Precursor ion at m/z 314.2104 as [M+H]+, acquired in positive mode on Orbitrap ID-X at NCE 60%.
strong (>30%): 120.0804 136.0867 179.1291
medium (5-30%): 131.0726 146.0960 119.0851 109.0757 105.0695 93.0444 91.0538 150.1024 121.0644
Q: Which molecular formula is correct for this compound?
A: C20H27NO2
Q: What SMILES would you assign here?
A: Cc1ccc(NCC(O)COc2cc(C)ccc2C(C)C)cc1
